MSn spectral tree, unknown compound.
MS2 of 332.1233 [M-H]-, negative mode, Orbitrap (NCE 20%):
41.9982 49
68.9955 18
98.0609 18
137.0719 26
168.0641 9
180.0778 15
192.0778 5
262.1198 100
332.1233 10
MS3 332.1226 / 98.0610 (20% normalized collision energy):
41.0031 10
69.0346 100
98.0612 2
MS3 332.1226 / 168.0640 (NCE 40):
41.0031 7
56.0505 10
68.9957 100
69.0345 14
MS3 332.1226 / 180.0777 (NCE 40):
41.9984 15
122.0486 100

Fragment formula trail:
C14H17F3N3O3-, minus C9H9F3N2O2 gives C5H8NO-
C14H17F3N3O3-, minus C8H8N2O2 gives C6H9F3NO-
C14H17F3N3O3-, minus C6H7F3O gives C8H10N3O2-
Formula: C14H18F3N3O3
State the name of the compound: 4-hydroxy-N-(2-methoxy-5-methylpyridin-3-yl)-4-(trifluoromethyl)piperidine-1-carboxamide
Tentative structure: COc1ncc(C)cc1NC(=O)N1CCC(O)(C(F)(F)F)CC1
